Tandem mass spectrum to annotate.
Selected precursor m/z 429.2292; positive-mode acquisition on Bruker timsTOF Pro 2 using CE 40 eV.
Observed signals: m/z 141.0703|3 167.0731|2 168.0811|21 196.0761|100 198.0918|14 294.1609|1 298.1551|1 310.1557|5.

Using [M+H]+, the arithmetic 429.2292 - 1.0073 gives 428.2219 Da for M.
formula_candidates=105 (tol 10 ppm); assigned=C26H28N4O2; error=+1.6 ppm; rdbe=15
Reading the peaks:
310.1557 C18H20N3O2+, loss of C8H9N
198.0918 C13H12NO+, loss of C13H17N3O
196.0761 C13H10NO+, loss of C13H19N3O
168.0811 C12H10N+, loss of C14H19N3O2
Substructure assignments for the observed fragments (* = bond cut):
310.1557 *C(=O)CN1CCN(C(=O)c2ccc(-c3ccccc3)nc2*)CC1
198.0918 *C(=O)c1ccc(-c2ccccc2)nc1C
196.0761 *C(=O)c1ccc(-c2ccccc2)nc1C
168.0811 *c1ccc(-c2ccccc2)nc1C
Verdict: c1(CNC(=O)CN2CCN(C(=O)c3ccc(-c4ccccc4)nc3C)CC2)ccccc1 (formula C26H28N4O2).
